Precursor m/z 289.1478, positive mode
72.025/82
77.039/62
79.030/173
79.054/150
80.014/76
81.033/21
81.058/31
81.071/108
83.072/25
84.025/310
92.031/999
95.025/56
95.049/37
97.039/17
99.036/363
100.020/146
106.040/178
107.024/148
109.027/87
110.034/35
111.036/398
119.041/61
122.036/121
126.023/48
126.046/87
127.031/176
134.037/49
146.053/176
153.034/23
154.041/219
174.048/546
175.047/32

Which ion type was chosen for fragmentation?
[M+H]+
Provide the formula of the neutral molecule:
C12H18F2N4O2
Canonical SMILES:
CC(C)(O)C1CN(C(=O)Nc2cnn(CC(F)F)c2)C1
Best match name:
N-[1-(2,2-difluoroethyl)-1H-pyrazol-4-yl]-3-(2-hydroxypropan-2-yl)azetidine-1-carboxamide
Instrument:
Bruker timsTOF Pro 2
Which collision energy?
60 eV
Collision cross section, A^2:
168.4
